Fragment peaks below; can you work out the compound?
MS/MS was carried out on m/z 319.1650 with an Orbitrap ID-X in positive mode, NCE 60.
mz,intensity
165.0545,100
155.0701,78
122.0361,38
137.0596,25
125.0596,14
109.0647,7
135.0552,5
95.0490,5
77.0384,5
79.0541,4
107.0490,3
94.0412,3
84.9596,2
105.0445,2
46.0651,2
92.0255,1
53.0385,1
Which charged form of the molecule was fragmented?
[M+H]+
Elemental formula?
C17H22N2O4
Suggested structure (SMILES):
COc1cc(OC)cc(C(=O)NCC(c2ccco2)N(C)C)c1
